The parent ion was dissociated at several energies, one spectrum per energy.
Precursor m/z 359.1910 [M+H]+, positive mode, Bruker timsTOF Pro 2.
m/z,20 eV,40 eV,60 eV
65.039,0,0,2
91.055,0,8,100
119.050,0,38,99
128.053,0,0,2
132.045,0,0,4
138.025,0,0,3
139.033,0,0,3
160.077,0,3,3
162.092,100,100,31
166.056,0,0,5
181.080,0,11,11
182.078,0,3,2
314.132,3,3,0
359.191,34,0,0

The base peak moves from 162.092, C10H12NO+, at the lowest energy to 91.055, C7H7+, at the highest.
1. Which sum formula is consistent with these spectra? C19H26N4OS
2. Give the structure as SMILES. CCc1cnc(N2CCN(C(=O)c3ccccc3CN(C)C)CC2)s1
